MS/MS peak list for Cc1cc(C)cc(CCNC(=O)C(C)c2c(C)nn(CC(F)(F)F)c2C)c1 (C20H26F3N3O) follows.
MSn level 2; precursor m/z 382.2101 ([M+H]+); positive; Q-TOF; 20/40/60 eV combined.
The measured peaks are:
**large, > 30 %** 205.0954 [C9H12F3N2+]; 382.2111 [C20H27F3N3O+]
**medium, 5–30 %** 105.0704 [C8H9+]; 133.1018; 150.0534
**small, ≤ 5 %** 131.0860 [C10H11+]; 135.0923; 165.0804
Collision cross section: 188.9
